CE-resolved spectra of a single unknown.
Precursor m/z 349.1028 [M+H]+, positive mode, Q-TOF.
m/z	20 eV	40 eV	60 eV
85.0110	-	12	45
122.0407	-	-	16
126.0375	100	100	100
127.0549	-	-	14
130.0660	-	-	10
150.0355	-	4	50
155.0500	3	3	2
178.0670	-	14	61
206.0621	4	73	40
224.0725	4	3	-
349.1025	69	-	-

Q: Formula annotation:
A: C17H17FN2O3S
Q: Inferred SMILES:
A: C1(=O)CCCN1c1ccc(F)c(C(=O)OCc2sc(C)nc2C)c1
